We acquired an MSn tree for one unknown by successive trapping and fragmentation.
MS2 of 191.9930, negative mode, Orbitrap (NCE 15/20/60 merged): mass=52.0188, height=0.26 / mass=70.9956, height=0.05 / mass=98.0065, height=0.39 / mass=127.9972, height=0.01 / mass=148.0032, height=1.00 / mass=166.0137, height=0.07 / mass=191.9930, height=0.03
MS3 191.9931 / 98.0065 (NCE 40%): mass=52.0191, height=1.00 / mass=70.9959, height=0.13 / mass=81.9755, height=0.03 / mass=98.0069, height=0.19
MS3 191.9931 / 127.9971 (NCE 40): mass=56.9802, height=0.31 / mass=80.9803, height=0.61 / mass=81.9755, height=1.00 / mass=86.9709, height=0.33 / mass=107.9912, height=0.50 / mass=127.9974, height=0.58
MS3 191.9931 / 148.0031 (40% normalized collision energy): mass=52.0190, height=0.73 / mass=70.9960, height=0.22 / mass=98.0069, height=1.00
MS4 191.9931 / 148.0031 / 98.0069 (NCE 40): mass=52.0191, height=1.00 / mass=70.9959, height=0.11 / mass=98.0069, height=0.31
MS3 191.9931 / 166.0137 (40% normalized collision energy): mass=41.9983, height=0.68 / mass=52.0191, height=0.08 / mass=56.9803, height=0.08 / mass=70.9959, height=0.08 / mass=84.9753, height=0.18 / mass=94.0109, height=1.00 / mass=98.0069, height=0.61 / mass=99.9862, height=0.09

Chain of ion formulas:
C6H4F2NO2S-, minus C2F2O2 gives C4H4NS-
C6H4F2NO2S-, minus CHFO2 gives C5H3FNS-
C6H4F2NO2S-, minus CO2 gives C5H4F2NS-, minus CF2 gives C4H4NS-
adduct: [M-H]-
formula: C6H5F2NO2S
smiles: Cc1csc(C(F)(F)C(=O)O)n1
name: 2,2-difluoro-2-(4-methyl-1,3-thiazol-2-yl)acetic acid
